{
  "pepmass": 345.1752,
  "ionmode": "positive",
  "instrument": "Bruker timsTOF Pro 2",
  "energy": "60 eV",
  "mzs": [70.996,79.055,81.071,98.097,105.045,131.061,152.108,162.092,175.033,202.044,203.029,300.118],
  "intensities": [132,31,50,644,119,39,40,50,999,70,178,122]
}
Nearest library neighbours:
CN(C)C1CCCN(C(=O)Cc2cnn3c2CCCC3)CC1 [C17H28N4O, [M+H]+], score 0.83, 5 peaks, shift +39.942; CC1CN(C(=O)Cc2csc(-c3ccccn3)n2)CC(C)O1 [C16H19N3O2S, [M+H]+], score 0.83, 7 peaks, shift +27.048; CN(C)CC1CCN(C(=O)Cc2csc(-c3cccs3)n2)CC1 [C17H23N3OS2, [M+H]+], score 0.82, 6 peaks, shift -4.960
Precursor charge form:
[M+H]+
MolecularFormula:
C18H24N4OS
Anyone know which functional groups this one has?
amide, tertiary amine, pyridine, piperidine, thiazole
Top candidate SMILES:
c1(CC(=O)N2CCCCC2CN(C)C)csc(-c2cccnc2)n1
State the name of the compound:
1-{2-[(dimethylamino)methyl]piperidin-1-yl}-2-[2-(pyridin-3-yl)-1,3-thiazol-4-yl]ethan-1-one
